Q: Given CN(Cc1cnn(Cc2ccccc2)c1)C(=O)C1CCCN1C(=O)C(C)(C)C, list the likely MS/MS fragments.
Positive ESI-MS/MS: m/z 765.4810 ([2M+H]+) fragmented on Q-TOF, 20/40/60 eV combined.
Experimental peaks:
m/z|RelativeIntensity|Annotation
91.055|9|C7H7+
154.123|18|C9H16NO+
171.092|100|C11H11N2+
182.118|48|C10H16NO2+
383.245|61|C22H31N4O2+
